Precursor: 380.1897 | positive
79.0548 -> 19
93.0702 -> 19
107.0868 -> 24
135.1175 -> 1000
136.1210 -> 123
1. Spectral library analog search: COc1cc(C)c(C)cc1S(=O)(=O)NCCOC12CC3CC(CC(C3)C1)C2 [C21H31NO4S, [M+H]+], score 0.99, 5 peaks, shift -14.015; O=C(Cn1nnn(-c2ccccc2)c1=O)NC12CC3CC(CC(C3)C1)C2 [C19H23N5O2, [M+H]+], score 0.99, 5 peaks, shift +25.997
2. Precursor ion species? [M+H]+
3. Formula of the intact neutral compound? C20H29NO4S
4. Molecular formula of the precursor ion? C20H30NO4S+
5. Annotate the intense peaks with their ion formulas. 135.1175 C10H15+
6. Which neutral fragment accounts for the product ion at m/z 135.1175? C10H15NO4S
7. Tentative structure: COc1ccc(C)cc1S(=O)(=O)NCCOC12CC3CC(CC(C3)C1)C2
8. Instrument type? Bruker timsTOF Pro 2
9. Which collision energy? 40 eV
10. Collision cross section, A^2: 191.2
